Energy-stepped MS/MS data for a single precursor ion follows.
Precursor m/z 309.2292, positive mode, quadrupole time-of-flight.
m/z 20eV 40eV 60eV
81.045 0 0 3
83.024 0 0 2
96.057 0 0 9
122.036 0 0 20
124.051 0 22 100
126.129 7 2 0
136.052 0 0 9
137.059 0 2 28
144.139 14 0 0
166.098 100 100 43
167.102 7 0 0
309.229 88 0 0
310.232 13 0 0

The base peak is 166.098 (C8H12N3O+) when the collision energy is low and 124.051 (C5H6N3O+) when it is high.
{"adduct": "[M+H]+", "fragments": "166.098 C8H12N3O+; 144.139 C8H18NO+; 137.059 C8H9O2+; 124.051 C5H6N3O+; 122.036 C5H4N3O+", "formula": "C16H28N4O2", "smiles": "CCCc1cc(NC(=O)N2CC(C)(C)OC(C)(C)C2)n(C)n1"}
